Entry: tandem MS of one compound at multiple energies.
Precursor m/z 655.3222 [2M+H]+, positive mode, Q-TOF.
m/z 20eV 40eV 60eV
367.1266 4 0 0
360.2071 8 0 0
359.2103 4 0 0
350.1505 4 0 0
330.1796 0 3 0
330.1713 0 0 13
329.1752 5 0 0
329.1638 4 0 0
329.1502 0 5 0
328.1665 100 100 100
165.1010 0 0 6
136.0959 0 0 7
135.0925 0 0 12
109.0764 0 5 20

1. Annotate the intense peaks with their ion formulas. 328.1665 C18H22N3O3+, 135.0925 C8H11N2+, 109.0764 C6H9N2+
2. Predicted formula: C18H21N3O3
3. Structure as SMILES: Cn1cncc1C1CC(NC(=O)c2ccc3c(c2)COC3)CCO1
